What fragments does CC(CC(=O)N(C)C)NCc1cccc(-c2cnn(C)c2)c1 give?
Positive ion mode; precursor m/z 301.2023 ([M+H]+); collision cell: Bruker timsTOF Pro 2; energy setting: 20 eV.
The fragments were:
strong (>30%): 171.092 214.134
medium (5-30%): 88.076 301.203
Ion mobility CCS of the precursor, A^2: 179.6
